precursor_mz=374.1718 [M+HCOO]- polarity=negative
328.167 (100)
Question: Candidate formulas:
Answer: C16H25F2N3S (-0.4 ppm), C18H23N3O3 (-1.0 ppm), C9H25FN7O3P (-1.4 ppm), C11H20FN9O2 (+3.6 ppm); 17 CHNOPSFCl formulas within 5 ppm
Question: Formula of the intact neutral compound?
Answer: C18H23N3O3
Question: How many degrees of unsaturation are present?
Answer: 9
Question: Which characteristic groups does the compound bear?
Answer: ester, ketone, methoxy, pyrazole
Question: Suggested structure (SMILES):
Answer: CCn1cc(C2C(C(=O)OC)=C(C)NC3=C2C(=O)CCC3)c(C)n1
Question: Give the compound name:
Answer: methyl 4-(1-ethyl-3-methyl-1H-pyrazol-4-yl)-2-methyl-5-oxo-1,4,5,6,7,8-hexahydro-3-quinolinecarboxylate
Question: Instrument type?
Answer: Orbitrap ID-X
Question: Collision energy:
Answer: 15% (normalized)
